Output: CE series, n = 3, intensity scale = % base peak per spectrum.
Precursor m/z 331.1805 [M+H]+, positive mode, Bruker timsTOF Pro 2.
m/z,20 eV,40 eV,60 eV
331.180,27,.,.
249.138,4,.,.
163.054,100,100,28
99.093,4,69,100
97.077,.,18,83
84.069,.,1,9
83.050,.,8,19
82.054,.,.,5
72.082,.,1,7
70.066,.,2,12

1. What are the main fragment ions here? 99.093 C5H11N2+; 97.077 C5H9N2+; 83.050 C5H7O+; 70.066 C4H8N+
2. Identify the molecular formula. C14H26N4O3S
3. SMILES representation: CC1CC1C(=O)N1CCN(S(=O)(=O)N2CCN(C)CC2)CC1
